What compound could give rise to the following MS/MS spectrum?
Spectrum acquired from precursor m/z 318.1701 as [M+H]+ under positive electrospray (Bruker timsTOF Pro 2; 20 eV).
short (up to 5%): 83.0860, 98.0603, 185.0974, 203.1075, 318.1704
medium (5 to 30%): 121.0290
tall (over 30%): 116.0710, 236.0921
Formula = C18H23NO4
Groups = carboxylic acid, amide, benzene ring, pyrrolidine
Smiles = O=C(O)C1CCN(C(=O)c2ccccc2OC2CCCCC2)C1
